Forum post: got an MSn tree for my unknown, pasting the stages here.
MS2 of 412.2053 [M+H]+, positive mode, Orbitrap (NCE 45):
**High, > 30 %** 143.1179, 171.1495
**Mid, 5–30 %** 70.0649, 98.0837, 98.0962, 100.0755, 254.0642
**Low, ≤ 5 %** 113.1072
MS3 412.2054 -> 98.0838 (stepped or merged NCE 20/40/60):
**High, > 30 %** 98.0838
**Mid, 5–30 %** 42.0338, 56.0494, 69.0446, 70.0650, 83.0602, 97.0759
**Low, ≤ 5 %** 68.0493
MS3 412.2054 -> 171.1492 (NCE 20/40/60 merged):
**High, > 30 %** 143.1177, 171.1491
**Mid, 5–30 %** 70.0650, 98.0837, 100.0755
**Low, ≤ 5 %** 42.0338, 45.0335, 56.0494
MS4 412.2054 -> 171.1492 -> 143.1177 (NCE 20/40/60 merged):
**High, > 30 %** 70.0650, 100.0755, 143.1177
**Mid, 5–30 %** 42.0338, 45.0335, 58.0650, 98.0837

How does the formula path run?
C23H30N3O2S+ -(C18H20NO2S)-> C5H10N2+
C23H30N3O2S+ -(C14H11NOS)-> C9H19N2O+ -(C2H4)-> C7H15N2O+
formula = C23H29N3O2S
name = Acetophenazine
smiles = CC(=O)c1ccc2c(c1)N(CCCN1CCN(CCO)CC1)c1ccccc1S2
